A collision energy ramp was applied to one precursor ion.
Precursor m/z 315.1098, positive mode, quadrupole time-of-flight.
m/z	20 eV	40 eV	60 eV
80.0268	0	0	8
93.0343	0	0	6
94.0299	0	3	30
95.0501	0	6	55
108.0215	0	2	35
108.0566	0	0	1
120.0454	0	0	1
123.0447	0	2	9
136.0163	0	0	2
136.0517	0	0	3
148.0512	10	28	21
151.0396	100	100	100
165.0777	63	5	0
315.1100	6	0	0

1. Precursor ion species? [M+H]+
2. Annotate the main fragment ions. 165.0777 C7H9N4O+; 151.0396 C8H7O3+; 148.0512 C7H6N3O+; 95.0501 C6H7O+
3. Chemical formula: C15H14N4O4
4. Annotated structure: COc1ccc(C(=O)NCc2nc(-c3ccco3)n[nH]2)c(O)c1
